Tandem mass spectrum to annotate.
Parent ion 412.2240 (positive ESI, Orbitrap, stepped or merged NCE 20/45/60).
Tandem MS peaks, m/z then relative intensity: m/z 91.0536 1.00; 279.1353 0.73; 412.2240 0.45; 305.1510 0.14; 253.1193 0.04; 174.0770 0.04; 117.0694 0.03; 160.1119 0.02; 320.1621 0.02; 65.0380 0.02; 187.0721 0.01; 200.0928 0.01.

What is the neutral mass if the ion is [M+H]+? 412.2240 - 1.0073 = 411.2167 Da.
36 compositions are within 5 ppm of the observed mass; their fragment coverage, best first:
C24H25N7 -1.0 ppm, 100%
C21H26FN7O -3.8 ppm, 100%
C26H28F3N -1.6 ppm, 98%
Candidate C24H25N7 preferred (-1.0 ppm, RDBE 16); candidates such as C21H26FN7O achieve the same coverage only with more heteroatom kinds.
Candidate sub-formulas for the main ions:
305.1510 C17H17N6+, loss of C7H9N
279.1353 C15H15N6+, loss of C9H11N
253.1193 C13H13N6+, loss of C11H13N
174.0770 C8H8N5+, loss of C16H18N2
91.0536 C7H7+, loss of C17H19N7; benzyl/tropylium
Output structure c1ccc(CNc2nc(N3CCN(Cc4ccccc4)CC3)nc3nccnc23)cc1, formula C24H25N7.
